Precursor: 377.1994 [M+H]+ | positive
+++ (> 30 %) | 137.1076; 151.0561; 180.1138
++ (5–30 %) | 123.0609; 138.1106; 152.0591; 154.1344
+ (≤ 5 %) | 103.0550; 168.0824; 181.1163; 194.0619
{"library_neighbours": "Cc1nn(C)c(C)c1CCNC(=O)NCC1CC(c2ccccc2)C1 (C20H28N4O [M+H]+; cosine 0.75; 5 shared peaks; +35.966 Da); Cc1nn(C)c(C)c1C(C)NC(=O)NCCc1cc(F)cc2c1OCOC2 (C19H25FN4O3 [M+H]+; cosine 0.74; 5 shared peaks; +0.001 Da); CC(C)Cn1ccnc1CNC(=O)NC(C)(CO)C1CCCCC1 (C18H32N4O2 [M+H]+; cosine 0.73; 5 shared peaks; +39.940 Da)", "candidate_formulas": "C19H25FN4O3 (+2.8 ppm), C19H33FO2S2 (+4.0 ppm), C15H31ClF2N2O4 (-5.1 ppm), C19H28ClF3N2 (+7.5 ppm), C26H29Cl (-9.7 ppm); 69 CHNOPSFCl formulas within 10 ppm", "formula": "C19H25FN4O3", "fragments": "168.0824 C9H11FNO+, 154.1344 C8H16N3+, 151.0561 C9H8FO+, 137.1076 C8H13N2+, 123.0609 C8H8F+", "smiles": "Cc1nn(C)c(C)c1CCNC(=O)NCCc1cc(F)cc2c1OCOC2", "instrument": "Bruker timsTOF Pro 2", "collision_energy": "40 eV", "ccs": "175.5"}
